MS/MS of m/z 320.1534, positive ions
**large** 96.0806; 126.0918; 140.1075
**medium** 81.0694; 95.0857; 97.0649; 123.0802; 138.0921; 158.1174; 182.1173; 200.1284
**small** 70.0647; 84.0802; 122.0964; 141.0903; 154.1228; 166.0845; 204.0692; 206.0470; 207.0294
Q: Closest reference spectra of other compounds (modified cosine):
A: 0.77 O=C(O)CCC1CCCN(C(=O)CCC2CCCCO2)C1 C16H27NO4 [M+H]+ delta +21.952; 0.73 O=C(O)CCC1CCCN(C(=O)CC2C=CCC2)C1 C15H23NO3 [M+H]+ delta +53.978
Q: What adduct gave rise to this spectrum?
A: [M+H]+
Q: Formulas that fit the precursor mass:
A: C14H25NO5S (+2.4 ppm), C17H22ClN3O (+3.1 ppm), C16H22N3O2P (+3.6 ppm), C15H18FN5O2 (+5.2 ppm); 33 CHNOPSFCl formulas within 10 ppm
Q: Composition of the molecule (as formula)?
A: C14H25NO5S
Q: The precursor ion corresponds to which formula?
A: C14H26NO5S+
Q: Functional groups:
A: carboxylic acid; amide; sulfone; piperidine
Q: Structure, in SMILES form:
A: CC(C)(C)S(=O)(=O)CC(=O)N1CCCC(CCC(=O)O)C1
Q: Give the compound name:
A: 3-{1-[2-(2-methylpropane-2-sulfonyl)acetyl]piperidin-3-yl}propanoic acid
Q: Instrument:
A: Bruker timsTOF Pro 2
Q: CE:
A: 40 eV
Q: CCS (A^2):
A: 169.0
